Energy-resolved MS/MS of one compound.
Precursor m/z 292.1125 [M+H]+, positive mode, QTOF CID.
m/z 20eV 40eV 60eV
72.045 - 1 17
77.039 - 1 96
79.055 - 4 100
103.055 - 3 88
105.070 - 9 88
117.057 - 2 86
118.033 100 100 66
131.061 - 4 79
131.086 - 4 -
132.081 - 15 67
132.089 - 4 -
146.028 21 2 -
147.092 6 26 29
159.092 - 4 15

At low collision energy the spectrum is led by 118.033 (C4H8NOS+); at high energy, 79.055 (C6H7+) takes over.
{"fragments": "159.092 C10H11N2+; 147.092 C9H11N2+; 131.061 C8H7N2+; 118.033 C4H8NOS+; 105.070 C8H9+; 103.055 C8H7+; 79.055 C6H7+; 77.039 C6H5+", "formula": "C14H17N3O2S", "smiles": "CCc1ccc(-c2noc(CSCC(=O)NC)n2)cc1", "name": "2-({[3-(4-ethylphenyl)-1,2,4-oxadiazol-5-yl]methyl}sulfanyl)-N-methylacetamide"}
